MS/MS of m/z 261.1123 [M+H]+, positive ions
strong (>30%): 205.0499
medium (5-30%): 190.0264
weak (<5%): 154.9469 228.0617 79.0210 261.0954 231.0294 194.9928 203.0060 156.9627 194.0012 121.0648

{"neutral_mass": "260.1049", "formula": "C15H16O4", "fragments": "205.0499 C11H9O4+, 190.0264 C10H6O4+", "np_class": "Shikimates and Phenylpropanoids > Coumarins > Simple coumarins", "smiles": "COc1cc2ccc(=O)oc2c(CC=C(C)C)c1O", "name": "Cedrelopsin", "instrument": "Orbitrap ID-X", "collision_energy": "NCE 30%"}
